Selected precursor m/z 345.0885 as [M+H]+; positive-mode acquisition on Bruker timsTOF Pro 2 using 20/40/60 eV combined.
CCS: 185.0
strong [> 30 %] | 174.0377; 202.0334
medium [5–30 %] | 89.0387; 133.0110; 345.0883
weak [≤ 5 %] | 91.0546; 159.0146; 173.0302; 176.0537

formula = C15H15F3N2O2S
smiles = Cc1nc(-c2cccc(C(=O)NCCC(O)C(F)(F)F)c2)cs1
